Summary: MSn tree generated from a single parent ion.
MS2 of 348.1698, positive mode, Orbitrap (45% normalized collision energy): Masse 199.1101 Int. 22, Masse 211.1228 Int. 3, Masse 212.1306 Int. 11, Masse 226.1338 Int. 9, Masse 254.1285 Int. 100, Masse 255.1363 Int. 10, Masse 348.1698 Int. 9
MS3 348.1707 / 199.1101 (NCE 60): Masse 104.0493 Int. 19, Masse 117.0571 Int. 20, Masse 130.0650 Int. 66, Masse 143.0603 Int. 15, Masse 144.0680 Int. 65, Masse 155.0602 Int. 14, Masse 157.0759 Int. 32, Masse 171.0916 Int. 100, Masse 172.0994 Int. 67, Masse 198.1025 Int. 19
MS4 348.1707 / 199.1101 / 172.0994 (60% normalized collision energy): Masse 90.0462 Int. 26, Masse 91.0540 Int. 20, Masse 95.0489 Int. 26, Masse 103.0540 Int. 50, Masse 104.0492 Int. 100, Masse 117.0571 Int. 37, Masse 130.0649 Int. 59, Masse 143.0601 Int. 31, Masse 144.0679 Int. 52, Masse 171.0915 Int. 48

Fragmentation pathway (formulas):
C21H22N3O2+, minus C9H9O2 gives C12H13N3+, minus CHN gives C11H12N2+
adduct	[M+H]+
formula	C21H21N3O2
smiles	CC(Oc1ccccc1)C(=O)Nc1cccc(-c2cnc3n2CCC3)c1
